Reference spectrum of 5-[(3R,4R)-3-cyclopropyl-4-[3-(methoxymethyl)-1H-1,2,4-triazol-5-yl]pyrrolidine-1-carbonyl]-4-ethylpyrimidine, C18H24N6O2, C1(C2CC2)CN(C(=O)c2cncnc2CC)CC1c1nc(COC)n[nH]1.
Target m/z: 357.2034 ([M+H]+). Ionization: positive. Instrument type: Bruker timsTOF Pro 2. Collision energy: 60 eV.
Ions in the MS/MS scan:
- +++ (above 30% of base peak): 80.0502 [C5H6N+]; 107.0614 [C6H7N2+]; 135.0562 [C7H7N2O+]
- ++ (5-30%): 79.0300 [C4H3N2+]; 108.0451 [C6H6NO+]; 133.0767 [C8H9N2+]; 162.1029 [C9H12N3+]
- + (below 5%): 78.0349 [C5H4N+]; 91.0546 [C7H7+]; 94.0659 [C6H8N+]; 106.0656 [C7H8N+]; 108.0811 [C7H10N+]; 121.0784; 133.0638; 134.0755; 147.0795
Ion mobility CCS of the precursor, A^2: 184.3
